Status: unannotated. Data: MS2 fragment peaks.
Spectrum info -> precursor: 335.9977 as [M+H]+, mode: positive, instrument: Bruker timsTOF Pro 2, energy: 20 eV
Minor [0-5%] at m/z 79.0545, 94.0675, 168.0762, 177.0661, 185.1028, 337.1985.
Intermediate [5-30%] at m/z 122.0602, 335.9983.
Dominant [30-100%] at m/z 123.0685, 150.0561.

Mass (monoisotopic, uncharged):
334.9906
Precursor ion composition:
C13H11BrN3O3+
MS2 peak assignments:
123.0685 C7H9NO+; 122.0602 C7H8NO+
What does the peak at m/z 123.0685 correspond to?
C7H9NO+
Seeing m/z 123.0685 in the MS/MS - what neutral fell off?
C6H2BrN2O2
Give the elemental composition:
C13H10BrN3O3
Sum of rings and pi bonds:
10
Predicted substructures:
pyridine; furan; aryl bromide
What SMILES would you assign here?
CCc1cc(-c2nc(-c3ccc(Br)o3)no2)cc(=O)[nH]1
